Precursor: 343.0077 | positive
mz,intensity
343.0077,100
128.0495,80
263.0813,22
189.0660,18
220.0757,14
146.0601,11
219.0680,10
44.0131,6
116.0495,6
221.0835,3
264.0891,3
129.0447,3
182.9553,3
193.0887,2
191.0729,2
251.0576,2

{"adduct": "[M+H]+", "formula": "C16H11BrN2O2", "neutral_losses": "BrH (hydrogen bromide) to 263.0813", "groups": "amide, benzene ring, pyridine, aryl bromide", "smiles": "n1c(Oc2ccc(Br)cc2)cc(C(N)=O)c2ccccc12", "instrument": "Orbitrap ID-X", "collision_energy": "NCE 20/45/60 merged"}
